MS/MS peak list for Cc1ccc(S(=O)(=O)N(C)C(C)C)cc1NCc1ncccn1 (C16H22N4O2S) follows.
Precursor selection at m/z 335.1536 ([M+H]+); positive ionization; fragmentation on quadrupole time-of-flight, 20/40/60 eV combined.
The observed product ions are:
over 30%:
156.0683 171.0918 183.0794 198.1028 [C12H12N3+] 293.1072 [C13H17N4O2S+]
5 to 30%:
94.0529 [C5H6N2+] 106.0654 [C7H8N+] 144.0805 170.0824 181.0762 [C12H9N2+] 182.0760 335.1540 [C16H23N4O2S+]
